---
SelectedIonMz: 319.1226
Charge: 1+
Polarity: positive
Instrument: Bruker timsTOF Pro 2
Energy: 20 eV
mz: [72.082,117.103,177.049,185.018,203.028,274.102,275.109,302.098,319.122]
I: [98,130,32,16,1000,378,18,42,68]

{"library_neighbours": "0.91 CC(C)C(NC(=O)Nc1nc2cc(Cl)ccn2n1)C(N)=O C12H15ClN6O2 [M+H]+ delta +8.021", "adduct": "[M+H]+", "candidate_formulas": "C16H24Cl2O2 (0.0 ppm), C15H18N4O2S (+0.9 ppm), C12H22ClF3N2S (+2.8 ppm), C10H13F3N8O (-3.5 ppm); 59 CHNOPSFCl formulas within 10 ppm", "formula": "C15H18N4O2S", "fragments": "274.102 C14H16N3OS+; 203.028 C10H7N2OS+; 117.103 C5H13N2O+", "smiles": "CC(C)C(NC(=O)Nc1csnc1-c1ccccc1)C(N)=O"}
